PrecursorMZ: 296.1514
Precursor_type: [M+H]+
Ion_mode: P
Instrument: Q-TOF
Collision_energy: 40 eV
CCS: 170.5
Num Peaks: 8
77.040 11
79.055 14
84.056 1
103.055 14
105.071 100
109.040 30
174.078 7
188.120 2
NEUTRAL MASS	295.1433
PRECURSOR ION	C16H18N5O+
FRAGMENTS	174.078 C8H8N5+, 109.040 C5H5N2O+, 105.071 C8H9+, 103.055 C8H7+, 79.055 C6H7+, 77.040 C6H5+
DIAGNOSTIC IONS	77.040 = phenyl
FORMULA	C16H17N5O
RDBE	11
GROUPS	amide, benzene ring, pyrazole
SMILES	Cc1cc(C(=O)Nc2ccnn2CCc2ccccc2)[nH]n1
